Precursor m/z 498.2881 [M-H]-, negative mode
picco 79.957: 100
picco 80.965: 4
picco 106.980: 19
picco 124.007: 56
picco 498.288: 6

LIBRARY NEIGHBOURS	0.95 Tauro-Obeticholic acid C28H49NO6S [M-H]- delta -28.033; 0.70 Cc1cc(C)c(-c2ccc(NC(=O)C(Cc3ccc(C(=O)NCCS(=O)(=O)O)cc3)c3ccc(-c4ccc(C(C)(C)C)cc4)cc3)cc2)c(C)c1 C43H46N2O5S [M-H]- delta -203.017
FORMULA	C26H45NO6S
NP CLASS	Terpenoids > Steroids > Cholane steroids
SMILES	N(CCS(=O)(=O)O)C(=O)CCC(C)C1CCC2C3CCC4CC(O)CCC4(C)C3CC(O)C12C
NAME	Taurodeoxycholic acid
MAIN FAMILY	Hominidae
INSTRUMENT	Orbitrap ID-X, MSn scans merged into one pseudo-MS2
COLLISION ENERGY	stepped or merged NCE 20/40/60/75
